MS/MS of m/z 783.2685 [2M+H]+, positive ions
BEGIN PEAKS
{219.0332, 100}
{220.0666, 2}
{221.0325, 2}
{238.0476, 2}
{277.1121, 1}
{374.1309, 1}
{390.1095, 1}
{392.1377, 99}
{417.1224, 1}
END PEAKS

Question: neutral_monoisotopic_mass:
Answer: 391.1299
Question: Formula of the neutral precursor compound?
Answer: C19H22ClN3O4
Question: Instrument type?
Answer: Bruker timsTOF Pro 2
Question: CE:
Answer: 40 eV
Question: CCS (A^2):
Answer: 267.1
